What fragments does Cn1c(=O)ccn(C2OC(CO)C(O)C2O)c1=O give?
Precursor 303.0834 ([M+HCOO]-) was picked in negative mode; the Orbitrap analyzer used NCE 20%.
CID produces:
[44.9978, 15] [125.0351, 100](C5H5N2O2-)
